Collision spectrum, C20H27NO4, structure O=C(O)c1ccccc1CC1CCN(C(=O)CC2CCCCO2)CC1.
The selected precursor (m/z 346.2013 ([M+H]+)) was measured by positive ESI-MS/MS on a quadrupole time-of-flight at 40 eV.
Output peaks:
strong (>30%): 220.134 [C13H18NO2+] 202.123 [C13H16NO+] 157.102 [C12H13+]
medium (5-30%): 185.097 [C13H13O+] 184.113 [C13H14N+] 167.087 [C13H11+] 155.086 [C12H11+] 131.086 [C10H11+] 129.071 [C10H9+] 127.076 [C7H11O2+] 117.071 [C9H9+] 85.065 [C5H9O+] 85.029 [C4H5O2+] 81.070 [C6H9+]
weak (<5%): 228.102 [C14H14NO2+] 135.045 [C8H7O2+]
